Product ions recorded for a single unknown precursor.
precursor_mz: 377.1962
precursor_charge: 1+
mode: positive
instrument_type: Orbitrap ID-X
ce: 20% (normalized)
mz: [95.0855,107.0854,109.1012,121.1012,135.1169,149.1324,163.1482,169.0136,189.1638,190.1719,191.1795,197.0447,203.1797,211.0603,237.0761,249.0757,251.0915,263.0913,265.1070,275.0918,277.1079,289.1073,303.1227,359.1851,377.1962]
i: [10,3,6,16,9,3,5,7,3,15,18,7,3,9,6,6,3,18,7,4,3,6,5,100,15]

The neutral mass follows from [M+H]+ as 377.1962 - 1.0073 = 376.1889 Da.
At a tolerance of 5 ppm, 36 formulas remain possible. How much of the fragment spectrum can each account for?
C17H24F4N4O +0.8 ppm, 100%
C21H28O6 +0.9 ppm, 100%
C15H21FN10O +1.4 ppm, 97%
C19H30F2O3S +1.5 ppm, 96%
C16H29ClN4O4 +3.2 ppm, 100%
Coverage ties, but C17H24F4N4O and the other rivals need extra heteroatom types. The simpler C21H28O6 is right (+0.9 ppm; RDBE 8).
Peak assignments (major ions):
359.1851 C21H27O5+, loss of water (H2O)
263.0913 C14H15O5+, loss of C7H14O
191.1795 C14H23+, loss of C7H6O6
190.1719 C14H22+, loss of C7H7O6
135.1169 C10H15+, loss of C11H14O6
121.1012 C9H13+, loss of C12H16O6
95.0855 C7H11+, loss of C14H18O6
With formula C21H28O6, the structure that explains the spectrum is CC12CCC3C(C)(C)C(O)CCC3(C)C1Cc1c(oc(C(=O)O)cc1=O)O2.
